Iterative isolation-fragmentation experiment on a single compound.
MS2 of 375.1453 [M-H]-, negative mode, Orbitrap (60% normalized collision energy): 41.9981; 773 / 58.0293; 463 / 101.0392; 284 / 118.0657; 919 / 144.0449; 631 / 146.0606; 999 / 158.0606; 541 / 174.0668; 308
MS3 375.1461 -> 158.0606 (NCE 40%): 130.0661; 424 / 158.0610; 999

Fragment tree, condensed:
C21H19N4O3- -(C11H11N3O2)-> C10H8NO-
1. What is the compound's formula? C21H20N4O3
2. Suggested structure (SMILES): O=C(CCC1Cc2ccccc2NC1=O)Nc1c(-c2ccccc2)[nH][nH]c1=O
